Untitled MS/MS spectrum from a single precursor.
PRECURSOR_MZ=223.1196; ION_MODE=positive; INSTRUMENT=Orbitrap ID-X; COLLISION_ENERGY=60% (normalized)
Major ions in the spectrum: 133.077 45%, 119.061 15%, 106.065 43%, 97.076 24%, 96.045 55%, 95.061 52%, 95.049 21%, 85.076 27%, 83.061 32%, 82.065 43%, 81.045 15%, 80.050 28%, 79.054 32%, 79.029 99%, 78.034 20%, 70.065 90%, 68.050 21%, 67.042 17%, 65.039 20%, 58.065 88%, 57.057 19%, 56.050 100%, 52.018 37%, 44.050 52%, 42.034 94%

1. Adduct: [M+H]+
2. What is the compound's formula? C10H14N4O2
3. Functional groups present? carboxylic acid; tertiary amine; piperazine
4. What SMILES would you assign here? CN1CCN(c2ccc(C(=O)O)nn2)CC1
5. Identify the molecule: 6-(4-methylpiperazin-1-yl)pyridazine-3-carboxylic acid
